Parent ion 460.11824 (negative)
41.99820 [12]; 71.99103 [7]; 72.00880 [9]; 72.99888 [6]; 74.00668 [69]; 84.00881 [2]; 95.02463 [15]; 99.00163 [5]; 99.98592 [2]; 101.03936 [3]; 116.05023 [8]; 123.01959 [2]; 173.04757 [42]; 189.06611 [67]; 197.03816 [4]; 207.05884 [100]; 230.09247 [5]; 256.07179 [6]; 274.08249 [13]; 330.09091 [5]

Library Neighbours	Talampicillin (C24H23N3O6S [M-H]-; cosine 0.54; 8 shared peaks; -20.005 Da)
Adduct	[M-H]-
Neutral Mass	461.1257
Formula	C21H23N3O7S
Fragments	274.08249 C13H12N3O4-, 207.05884 C10H11N2OS-, 189.06611 C10H9N2O2-, 116.05023 C8H6N-, 95.02463 C4H3N2O-, 74.00668 C2H4NS-, 71.99103 C2H2NS-, 41.99820 CNO-
Class	Beta lactams
Smiles	O=C1C(NC(=O)C(N)c2ccccc2)C2SC(C)(C)C(C(=O)OCc3oc(=O)oc3C)N12
Name	Lenampicillin
Instrument	Orbitrap ID-X, MSn scans merged into one pseudo-MS2
Collision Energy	NCE 20/30/40/60 merged
